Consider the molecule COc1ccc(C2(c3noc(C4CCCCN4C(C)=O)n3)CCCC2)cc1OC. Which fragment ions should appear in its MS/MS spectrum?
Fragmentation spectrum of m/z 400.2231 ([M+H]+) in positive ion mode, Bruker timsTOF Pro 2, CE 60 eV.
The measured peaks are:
medium, 5 to 30%	231.1143, 230.1184, 201.1031, 175.0876, 164.0837, 149.0603, 136.0520, 126.0919, 122.0368, 107.0497
large, over 30%	151.0759, 84.0816
Collision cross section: 192.5
